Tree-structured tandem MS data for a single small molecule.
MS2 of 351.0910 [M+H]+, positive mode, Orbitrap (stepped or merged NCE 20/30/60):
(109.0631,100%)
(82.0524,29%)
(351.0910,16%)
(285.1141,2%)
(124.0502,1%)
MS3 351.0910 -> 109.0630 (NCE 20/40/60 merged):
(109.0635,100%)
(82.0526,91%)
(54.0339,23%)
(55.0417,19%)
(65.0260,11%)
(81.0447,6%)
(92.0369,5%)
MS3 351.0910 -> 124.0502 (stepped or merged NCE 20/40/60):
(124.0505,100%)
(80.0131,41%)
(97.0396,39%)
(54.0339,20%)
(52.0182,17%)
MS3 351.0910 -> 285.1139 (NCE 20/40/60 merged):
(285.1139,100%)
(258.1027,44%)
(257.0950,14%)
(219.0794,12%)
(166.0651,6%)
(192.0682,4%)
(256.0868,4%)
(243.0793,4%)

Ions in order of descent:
C18H15N4O2S+ -(C13H8NO2S)-> C5H7N3+
1. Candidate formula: C18H14N4O2S
2. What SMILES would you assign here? N#Cc1ccc(-c2ccc(S(=O)(=O)Nc3cccc(N)n3)cc2)cc1
